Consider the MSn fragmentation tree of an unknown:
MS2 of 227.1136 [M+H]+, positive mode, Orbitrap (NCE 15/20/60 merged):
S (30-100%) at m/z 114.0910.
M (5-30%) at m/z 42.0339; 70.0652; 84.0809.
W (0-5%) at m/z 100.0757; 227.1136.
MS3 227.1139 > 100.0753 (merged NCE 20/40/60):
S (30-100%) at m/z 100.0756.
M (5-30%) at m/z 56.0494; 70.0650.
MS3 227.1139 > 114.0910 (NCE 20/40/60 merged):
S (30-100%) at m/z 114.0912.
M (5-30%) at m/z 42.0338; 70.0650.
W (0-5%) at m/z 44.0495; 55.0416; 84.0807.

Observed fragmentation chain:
C9H15N4O3+ -(C4H5N3O2)-> C5H10NO+
C9H15N4O3+ -(C3H3N3O2)-> C6H12NO+
{"formula": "C9H14N4O3", "smiles": "[O-][N+](=O)c1cncn1CCN1CCOCC1", "name": "Nimorazole"}
